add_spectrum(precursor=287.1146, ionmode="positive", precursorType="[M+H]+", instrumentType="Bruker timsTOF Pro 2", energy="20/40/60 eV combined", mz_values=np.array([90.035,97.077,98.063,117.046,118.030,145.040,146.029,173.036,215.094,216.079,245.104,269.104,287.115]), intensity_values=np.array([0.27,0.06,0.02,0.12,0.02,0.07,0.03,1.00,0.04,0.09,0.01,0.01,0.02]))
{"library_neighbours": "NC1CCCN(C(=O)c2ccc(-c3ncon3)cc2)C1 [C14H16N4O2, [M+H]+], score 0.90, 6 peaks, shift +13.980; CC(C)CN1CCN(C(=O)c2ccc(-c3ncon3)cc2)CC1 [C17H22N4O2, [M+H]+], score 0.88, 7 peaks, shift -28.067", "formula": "C14H14N4O3", "fragments": "216.079 C11H10N3O2+; 173.036 C9H5N2O2+; 145.040 C8H5N2O+; 117.046 C7H5N2+; 90.035 C6H4N+", "smiles": "O=C1CCN(C(=O)c2ccc(-c3ncon3)cc2)CCN1", "name": "1-[4-(1,2,4-oxadiazol-3-yl)benzoyl]-1,4-diazepan-5-one"}
